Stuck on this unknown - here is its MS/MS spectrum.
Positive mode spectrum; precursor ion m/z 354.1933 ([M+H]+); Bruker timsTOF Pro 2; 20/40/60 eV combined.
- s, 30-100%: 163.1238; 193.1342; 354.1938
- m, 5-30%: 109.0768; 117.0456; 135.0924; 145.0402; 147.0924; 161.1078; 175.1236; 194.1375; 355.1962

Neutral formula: C19H23N5O2
Top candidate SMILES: CCn1ccnc1C(NC(=O)c1ccc2nccn2c1)C1CCOCC1
